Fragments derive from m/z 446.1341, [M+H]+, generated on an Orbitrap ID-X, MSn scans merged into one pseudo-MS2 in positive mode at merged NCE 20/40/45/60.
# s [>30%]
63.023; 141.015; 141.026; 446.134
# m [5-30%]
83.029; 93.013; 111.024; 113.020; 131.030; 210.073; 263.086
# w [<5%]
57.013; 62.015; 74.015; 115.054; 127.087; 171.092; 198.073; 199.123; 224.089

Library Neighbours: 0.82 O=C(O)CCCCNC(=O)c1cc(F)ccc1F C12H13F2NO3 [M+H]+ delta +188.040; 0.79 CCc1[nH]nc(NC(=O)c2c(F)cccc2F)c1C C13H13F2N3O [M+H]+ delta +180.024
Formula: C22H21F2N3O3S
Fragments: 210.073 C11H10F2NO+; 141.015 C7H3F2O+; 113.020 C6H3F2+
Smiles: CC1=C(c2ccccc2)S(=O)(=O)N=C1N1CCCN(C(=O)c2cc(F)cc(F)c2)CC1
Name: (3,5-DIFLUOROPHENYL)[4-(4-METHYL-1,1-DIOXIDO-5-PHENYL-3-ISOTHIAZOLYL)-1,4-DIAZEPAN-1-YL]METHANONE
